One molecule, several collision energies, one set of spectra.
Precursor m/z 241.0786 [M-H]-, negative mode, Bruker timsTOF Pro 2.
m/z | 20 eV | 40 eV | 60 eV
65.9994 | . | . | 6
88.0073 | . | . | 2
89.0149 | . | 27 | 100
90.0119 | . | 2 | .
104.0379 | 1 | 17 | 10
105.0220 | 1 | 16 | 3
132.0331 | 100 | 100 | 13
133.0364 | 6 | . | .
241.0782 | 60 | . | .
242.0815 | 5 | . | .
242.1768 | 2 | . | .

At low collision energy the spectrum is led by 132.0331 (C7H4N2O-); at high energy, 89.0149 (C5HN2-) takes over.
Question: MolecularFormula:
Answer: C14H11FN2O
Question: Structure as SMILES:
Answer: Cc1ccn(Cc2cccc(F)c2)c(=O)c1C#N
